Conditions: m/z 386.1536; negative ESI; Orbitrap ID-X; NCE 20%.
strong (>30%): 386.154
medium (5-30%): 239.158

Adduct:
[M-H]-
Candidate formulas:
C16H29F3NO2PS (0.0 ppm), C22H26ClNO3 (+2.0 ppm), C20H25N3O3S (-2.0 ppm), C11H27FN7O3PS (-2.3 ppm); 50 CHNOPSFCl formulas within 5 ppm
Deduce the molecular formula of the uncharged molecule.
C20H25N3O3S
Give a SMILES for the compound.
Cc1ccc(C)c(S(=O)(=O)NCC(=O)N2CCN(c3ccccc3)CC2)c1
